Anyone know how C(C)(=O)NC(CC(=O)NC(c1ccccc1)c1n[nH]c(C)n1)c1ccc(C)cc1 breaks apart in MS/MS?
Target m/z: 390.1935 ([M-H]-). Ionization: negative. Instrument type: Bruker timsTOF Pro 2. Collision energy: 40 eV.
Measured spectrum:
+++ (30-100%): m/z 160.077 [C10H10NO-] / 187.099 [C10H11N4-]
++ (5-30%): m/z 82.041 [C3H4N3-] / 171.079 / 188.083 / 219.114 [C12H15N2O2-] / 331.156 [C20H19N4O-]
+ (0-5%): m/z 116.050 [C8H6N-] / 185.083 [C10H9N4-] / 229.110 [C12H13N4O-]
Collision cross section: 199.7
